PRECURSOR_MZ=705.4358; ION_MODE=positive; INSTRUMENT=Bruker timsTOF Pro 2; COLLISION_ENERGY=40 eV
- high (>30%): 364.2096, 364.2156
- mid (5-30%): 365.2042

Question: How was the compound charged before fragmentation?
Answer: [2M+Na]+
Question: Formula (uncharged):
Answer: C19H27N5O
